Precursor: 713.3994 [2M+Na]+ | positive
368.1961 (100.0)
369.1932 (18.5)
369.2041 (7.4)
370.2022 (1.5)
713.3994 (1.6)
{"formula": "C19H27N3O3", "rdbe": "8", "instrument": "Bruker timsTOF Pro 2", "collision_energy": "20 eV", "ccs": "276.1"}
